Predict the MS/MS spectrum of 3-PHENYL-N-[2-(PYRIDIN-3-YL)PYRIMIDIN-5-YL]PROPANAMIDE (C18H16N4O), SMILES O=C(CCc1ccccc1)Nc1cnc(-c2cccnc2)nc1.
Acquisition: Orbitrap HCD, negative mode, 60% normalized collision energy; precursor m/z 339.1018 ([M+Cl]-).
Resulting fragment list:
mz = 41.998; 156.056; 171.067; 174.066; 211.062; 260.118; 303.124
Abundance = 12; 6; 100; 2; 7; 2; 14
